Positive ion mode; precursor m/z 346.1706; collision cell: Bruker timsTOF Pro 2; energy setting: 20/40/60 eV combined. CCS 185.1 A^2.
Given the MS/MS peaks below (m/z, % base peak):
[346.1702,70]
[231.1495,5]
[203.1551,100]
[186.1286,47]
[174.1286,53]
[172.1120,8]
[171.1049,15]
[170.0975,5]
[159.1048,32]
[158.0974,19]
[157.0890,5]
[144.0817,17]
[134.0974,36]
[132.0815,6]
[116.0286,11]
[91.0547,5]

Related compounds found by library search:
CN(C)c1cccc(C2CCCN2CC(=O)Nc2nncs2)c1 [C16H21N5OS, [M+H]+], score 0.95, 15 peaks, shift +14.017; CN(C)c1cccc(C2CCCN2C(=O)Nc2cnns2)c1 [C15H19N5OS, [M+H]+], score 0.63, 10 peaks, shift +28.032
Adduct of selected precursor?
[M+H]+
Neutral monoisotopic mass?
345.1623
Possible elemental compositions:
C12H18F3N9 (-1.2 ppm), C17H23N5OS (+2.9 ppm), C13H28FNO6S (+3.4 ppm); 46 CHNOPSFCl formulas within 10 ppm
Which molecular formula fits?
C17H23N5OS
Any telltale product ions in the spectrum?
91.0547 = benzyl/tropylium
Predicted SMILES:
Cc1nnc(NC(=O)CN2CCCC2c2cccc(N(C)C)c2)s1
